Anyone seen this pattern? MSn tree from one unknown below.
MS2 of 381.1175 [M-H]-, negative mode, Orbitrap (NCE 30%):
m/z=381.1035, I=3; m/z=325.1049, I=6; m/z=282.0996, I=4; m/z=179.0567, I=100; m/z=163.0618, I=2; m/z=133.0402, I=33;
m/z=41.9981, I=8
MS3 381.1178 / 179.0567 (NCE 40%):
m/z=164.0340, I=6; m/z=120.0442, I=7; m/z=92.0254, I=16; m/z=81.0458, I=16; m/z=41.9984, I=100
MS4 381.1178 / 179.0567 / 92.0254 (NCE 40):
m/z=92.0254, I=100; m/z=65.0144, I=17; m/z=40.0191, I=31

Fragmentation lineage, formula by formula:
C15H13N10O3-, minus C8H6N6O gives C7H7N4O2-, minus C3H5NO2 gives C4H2N3-
1. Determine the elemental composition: C15H14N10O3
2. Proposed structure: Cn1ccnc1C1(CNC(=O)c2ccc(-c3nn[nH]n3)cn2)NC(=O)NC1=O
